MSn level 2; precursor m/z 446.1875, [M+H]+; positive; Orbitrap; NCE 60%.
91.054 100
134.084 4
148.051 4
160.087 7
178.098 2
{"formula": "C26H24FN3O3", "fragments": "148.051 C7H6N3O+, 91.054 C7H7+", "diagnostic_ions": "91.054 = benzyl/tropylium", "smiles": "O=C(O)c1cnc(CN(Cc2ccc(F)cc2)Cc2ccc(OCc3ccccc3)cc2)[nH]1"}
